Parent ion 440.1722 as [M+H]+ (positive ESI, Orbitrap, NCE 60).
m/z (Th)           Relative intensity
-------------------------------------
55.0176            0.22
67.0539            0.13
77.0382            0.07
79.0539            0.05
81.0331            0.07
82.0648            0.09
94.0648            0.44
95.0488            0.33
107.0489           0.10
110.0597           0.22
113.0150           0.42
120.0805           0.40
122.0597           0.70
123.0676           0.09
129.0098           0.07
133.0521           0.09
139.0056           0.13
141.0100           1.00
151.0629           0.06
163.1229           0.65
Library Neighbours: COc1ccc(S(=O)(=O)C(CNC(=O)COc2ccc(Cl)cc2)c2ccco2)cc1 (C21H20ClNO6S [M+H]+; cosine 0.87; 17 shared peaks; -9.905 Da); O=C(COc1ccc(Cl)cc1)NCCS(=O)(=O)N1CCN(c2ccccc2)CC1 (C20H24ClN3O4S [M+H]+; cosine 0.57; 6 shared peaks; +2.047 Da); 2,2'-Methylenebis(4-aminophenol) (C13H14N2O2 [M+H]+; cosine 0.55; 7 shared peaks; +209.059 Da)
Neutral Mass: 439.1663
Candidate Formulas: C13H32F2N5O3PS2 (-0.7 ppm), C17H31ClFN5OS2 (+1.5 ppm), C19H31F2NO4S2 (-3.0 ppm), C24H26ClN3O3 (-3.1 ppm); 89 CHNOPSFCl formulas within 5 ppm
Formula: C24H26ClN3O3
Precursor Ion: C24H27ClN3O3+
Fragments: 163.1229 C10H15N2+, 141.0100 C7H6ClO+, 122.0597 C7H8NO+, 120.0805 C8H10N+, 113.0150 C6H6Cl+, 95.0488 C6H7O+, 94.0648 C6H8N+, 55.0176 C3H3O+
Smiles: O=C(COc1ccc(Cl)cc1)NCC(c1ccco1)N1CCN(c2ccccc2)CC1
